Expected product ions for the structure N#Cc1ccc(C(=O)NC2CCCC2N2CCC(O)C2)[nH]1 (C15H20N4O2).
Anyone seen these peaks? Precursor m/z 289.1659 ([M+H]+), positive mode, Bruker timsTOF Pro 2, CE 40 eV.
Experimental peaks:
minor (≤ 5 %):
65.039	70.065	91.029	171.150
moderate (5–30 %):
88.076	93.045	154.124	202.097
major (> 30 %):
67.054	84.081	119.025	136.051
Collision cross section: 173.8
